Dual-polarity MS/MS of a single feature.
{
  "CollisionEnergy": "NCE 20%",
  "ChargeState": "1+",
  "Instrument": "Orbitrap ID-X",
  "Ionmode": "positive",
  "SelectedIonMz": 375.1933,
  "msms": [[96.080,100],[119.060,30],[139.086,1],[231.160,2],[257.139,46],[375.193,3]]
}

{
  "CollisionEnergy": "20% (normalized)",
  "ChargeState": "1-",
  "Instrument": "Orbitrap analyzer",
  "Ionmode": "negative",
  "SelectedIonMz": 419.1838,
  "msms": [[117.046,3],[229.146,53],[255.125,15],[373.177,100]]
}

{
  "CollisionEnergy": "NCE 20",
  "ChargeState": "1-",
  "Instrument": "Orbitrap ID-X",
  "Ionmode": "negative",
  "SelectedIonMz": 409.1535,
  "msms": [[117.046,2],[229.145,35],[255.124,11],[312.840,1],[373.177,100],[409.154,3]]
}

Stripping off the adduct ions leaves 374.1860 from 375.1933 as [M+H]+, 374.1856 from 419.1838 as [M+HCOO]-, 374.1841 from 409.1535 as [M+Cl]-.
{"formula": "C21H22N6O", "fragments": "from the [M+HCOO]- precursor, 373.177 C21H21N6O-; 255.125 C14H15N4O-; 229.146 C13H17N4-; 117.046 C7H5N2-", "name": "Glasdegib", "smiles": "CN1CCC(NC(=O)Nc2ccc(C#N)cc2)CC1c1nc2ccccc2[nH]1"}
